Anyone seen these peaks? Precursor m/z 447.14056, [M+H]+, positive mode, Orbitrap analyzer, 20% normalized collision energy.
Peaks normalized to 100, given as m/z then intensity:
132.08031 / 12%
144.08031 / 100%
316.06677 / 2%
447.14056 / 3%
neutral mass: 446.1334
formula: C22H26N2O4S2
groups: sulfone; secondary amine; benzene ring; indole
smiles: CCc1ccc(S(=O)(=O)C2CS(=O)(=O)CC2NCCc2c[nH]c3ccccc23)cc1
